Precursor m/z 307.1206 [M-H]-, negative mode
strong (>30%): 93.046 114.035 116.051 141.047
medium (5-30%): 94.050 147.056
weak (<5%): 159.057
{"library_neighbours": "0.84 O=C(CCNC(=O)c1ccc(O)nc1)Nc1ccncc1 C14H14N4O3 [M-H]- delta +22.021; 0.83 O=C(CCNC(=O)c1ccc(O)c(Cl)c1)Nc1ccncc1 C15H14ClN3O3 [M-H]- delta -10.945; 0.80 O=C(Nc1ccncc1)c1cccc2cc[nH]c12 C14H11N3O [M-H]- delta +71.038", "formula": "C17H16N4O2", "fragments": "141.047 C9H5N2-; 116.051 C8H6N-; 93.046 C5H5N2-", "smiles": "O=C(CCNC(=O)c1cccc2cc[nH]c12)Nc1ccncc1", "instrument": "Bruker timsTOF Pro 2", "collision_energy": "60 eV", "ccs": "170.5"}
